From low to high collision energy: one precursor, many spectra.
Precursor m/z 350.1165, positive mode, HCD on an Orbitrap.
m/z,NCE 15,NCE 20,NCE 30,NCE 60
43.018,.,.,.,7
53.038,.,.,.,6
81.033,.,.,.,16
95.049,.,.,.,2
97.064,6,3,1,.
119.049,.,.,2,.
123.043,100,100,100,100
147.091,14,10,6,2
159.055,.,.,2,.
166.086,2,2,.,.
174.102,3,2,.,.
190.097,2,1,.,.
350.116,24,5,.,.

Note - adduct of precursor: [M+H]+. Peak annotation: 147.091 C9H11N2+, 123.043 C7H7O2+, 81.033 C5H5O+. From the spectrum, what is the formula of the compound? C16H19N3O4S. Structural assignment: Cc1cc(C(=O)NCCN2c3ccccc3N(C)S2(=O)=O)c(C)o1.
